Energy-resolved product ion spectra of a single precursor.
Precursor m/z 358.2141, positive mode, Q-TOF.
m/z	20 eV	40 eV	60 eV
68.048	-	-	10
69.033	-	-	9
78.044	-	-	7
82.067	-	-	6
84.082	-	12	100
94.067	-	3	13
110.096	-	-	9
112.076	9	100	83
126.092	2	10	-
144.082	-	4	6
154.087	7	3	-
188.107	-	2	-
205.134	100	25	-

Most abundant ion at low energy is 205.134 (C12H17N2O+); at high energy it is 84.082 (C5H10N+).
Question: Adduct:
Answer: [M+H]+
Question: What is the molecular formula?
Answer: C20H27N3O3
Question: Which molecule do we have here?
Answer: 1-[2-(cyclobutylformamido)propanoyl]-N-phenylpiperidine-4-carboxamide
Question: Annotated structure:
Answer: CC(NC(=O)C1CCC1)C(=O)N1CCC(C(=O)Nc2ccccc2)CC1
